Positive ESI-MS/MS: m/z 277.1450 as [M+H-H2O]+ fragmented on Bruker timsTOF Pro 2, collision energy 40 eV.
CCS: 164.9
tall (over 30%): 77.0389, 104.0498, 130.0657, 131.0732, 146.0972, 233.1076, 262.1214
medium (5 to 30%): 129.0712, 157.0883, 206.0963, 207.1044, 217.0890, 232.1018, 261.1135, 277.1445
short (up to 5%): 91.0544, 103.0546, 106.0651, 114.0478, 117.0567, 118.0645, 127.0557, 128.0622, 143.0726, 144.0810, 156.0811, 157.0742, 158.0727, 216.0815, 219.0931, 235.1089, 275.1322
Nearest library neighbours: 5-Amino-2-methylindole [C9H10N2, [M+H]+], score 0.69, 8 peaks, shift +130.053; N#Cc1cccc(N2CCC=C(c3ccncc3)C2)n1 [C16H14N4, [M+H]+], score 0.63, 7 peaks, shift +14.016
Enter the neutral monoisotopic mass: 294.1481
What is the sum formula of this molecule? C17H18N4O
Fragment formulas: 262.1214 C16H14N4+, 261.1135 C16H13N4+, 131.0732 C9H9N+, 130.0657 C9H8N+, 118.0645 C8H8N+, 117.0567 C8H7N+, 104.0498 C7H6N+, 77.0389 C6H5+
Rings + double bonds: 11
Assigned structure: CC(Nc1cccc(CO)c1)c1cn(-c2ccccc2)nn1
What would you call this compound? (3-{[1-(1-phenyl-1H-1,2,3-triazol-4-yl)ethyl]amino}phenyl)methanol
